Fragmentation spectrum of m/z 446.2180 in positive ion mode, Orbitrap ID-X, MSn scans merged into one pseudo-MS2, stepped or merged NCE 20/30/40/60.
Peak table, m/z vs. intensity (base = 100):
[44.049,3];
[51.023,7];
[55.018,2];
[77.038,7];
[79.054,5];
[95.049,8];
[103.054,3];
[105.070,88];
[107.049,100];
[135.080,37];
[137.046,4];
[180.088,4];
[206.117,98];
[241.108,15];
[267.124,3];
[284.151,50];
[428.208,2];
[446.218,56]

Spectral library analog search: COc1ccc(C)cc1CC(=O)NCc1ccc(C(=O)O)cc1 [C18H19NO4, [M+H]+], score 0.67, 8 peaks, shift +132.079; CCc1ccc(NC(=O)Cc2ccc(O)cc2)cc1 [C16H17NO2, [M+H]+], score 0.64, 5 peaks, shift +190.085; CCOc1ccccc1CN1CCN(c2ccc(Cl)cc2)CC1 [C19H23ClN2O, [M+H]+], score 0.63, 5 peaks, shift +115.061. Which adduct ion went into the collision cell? [M+H]+. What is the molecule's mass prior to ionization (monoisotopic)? 445.2114. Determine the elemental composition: C25H27N5O3. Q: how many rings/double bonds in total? 15. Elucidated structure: CCOc1ccc(CC(=O)NCCn2ncc3c(=O)n(Cc4ccccc4C)cnc32)cc1.
